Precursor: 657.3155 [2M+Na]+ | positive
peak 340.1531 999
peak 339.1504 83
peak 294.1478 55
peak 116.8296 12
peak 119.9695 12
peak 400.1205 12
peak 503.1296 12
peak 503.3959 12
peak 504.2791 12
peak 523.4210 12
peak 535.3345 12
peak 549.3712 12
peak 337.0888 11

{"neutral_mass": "317.1627", "formula": "C18H23NO4", "precursor_ion": "C36H46N2NaO8+", "instrument": "Bruker timsTOF Pro 2", "collision_energy": "60 eV", "ccs": "258.7"}
